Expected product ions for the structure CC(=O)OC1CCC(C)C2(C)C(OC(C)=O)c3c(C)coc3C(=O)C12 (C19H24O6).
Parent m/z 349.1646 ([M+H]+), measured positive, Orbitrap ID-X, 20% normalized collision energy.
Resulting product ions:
**BIG PEAKS, 30-100%** 289.144 [C17H21O4+], 229.123 [C15H17O2+]
**MID-SIZE PEAKS, 5-30%** 247.133 [C15H19O3+], 201.128 [C14H17O+], 137.060 [C8H9O2+], 211.112 [C15H15O+]
**SMALL PEAKS, 0-5%** 187.112 [C13H15O+], 307.154 [C17H23O5+], 123.044 [C7H7O2+]
